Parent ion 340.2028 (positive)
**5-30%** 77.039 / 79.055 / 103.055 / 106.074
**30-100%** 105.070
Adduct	[M+H]+
Formula	C20H25N3O2
Fragments	105.070 C8H9+; 79.055 C6H7+; 77.039 C6H5+
Smiles	CNCC1CCN(C(=O)c2cccn(Cc3cccc(C)c3)c2=O)C1
Instrument	Bruker timsTOF Pro 2
Collision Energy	60 eV
Ccs	182.0
